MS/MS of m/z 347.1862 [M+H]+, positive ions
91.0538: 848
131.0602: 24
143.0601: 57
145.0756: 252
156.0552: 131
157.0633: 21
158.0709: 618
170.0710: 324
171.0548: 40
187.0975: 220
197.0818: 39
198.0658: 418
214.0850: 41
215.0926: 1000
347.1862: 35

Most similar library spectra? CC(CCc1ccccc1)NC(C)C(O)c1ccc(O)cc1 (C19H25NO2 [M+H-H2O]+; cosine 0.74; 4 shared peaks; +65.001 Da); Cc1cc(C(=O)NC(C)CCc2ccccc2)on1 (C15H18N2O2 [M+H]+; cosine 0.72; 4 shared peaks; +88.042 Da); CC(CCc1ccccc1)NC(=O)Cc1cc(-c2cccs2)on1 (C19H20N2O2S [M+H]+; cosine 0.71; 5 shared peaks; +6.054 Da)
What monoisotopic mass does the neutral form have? 346.1794
What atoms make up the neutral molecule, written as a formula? C21H22N4O
Precursor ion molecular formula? C21H23N4O+
Which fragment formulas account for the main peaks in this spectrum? 215.0926 C11H11N4O+, 198.0658 C11H8N3O+, 187.0975 C10H11N4+, 170.0710 C10H8N3+, 158.0709 C9H8N3+, 156.0552 C9H6N3+, 145.0756 C9H9N2+, 91.0538 C7H7+
Translate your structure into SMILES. c1cccc2nc(C3=C(O)CN(C(C)CCc4ccccc4)C3=N)[nH]c12
Which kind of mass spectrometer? Orbitrap ID-X
Collision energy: 60% (normalized)
